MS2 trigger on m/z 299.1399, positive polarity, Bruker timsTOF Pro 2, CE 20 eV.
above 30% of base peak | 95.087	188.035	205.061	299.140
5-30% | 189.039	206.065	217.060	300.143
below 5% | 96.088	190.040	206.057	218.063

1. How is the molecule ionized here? [M+H-H2O]+
2. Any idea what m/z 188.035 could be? C10H6NO3+
3. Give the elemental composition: C17H20N2O4
4. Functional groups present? amide; imide; alcohol; benzene ring
5. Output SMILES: O=C1c2cc(C(=O)NCC3CCCCC3O)ccc2C(=O)N1C
